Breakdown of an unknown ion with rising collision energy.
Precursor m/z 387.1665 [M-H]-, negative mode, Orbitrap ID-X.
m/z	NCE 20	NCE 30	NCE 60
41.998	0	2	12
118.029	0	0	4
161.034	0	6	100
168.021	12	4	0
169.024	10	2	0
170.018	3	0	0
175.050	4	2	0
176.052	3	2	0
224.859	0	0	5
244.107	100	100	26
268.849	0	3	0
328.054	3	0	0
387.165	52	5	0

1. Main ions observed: 244.107 C13H14N3O2-; 41.998 CNO-
2. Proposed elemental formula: C19H24N4O5
3. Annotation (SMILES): CCOC(=O)C(C)NC(=O)N1CCC(n2c(=O)[nH]c3ccccc3c2=O)CC1
4. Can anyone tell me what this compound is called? ethyl 2-(4-(2,4-dioxo-1,2-dihydroquinazolin-3(4H)-yl)piperidine-1-carboxamido)propanoate
